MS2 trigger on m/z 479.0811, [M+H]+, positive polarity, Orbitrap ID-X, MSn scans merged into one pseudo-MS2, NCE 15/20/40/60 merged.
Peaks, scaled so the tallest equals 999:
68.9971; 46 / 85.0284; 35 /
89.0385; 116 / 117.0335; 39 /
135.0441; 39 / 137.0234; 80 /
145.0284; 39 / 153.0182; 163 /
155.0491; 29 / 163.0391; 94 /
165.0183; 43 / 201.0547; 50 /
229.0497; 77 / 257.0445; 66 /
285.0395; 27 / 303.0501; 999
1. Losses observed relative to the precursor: C6H8O6 (an anhydro-hexuronic acid) to 303.0501
2. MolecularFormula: C21H18O13
3. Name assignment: quercetin 3-O-glucuronide
4. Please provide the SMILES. O=C(O)C1OC(Oc2c(-c3ccc(O)c(O)c3)oc3cc(O)cc(O)c3c2=O)C(O)C(O)C1O
